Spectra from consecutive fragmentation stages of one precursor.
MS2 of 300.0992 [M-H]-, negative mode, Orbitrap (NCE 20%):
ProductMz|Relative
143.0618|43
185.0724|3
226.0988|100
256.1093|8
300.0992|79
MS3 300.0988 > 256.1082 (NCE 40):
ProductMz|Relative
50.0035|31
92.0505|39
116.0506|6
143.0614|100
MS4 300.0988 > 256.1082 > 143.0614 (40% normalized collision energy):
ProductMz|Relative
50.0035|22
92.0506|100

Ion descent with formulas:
C15H14N3O4- -(CO2)-> C14H14N3O2- -(C5H7NO2)-> C9H7N2-
{"formula": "C15H15N3O4", "smiles": "O=C(NC1(C(=O)O)CCOC1)c1ccn(-c2ccccc2)n1"}
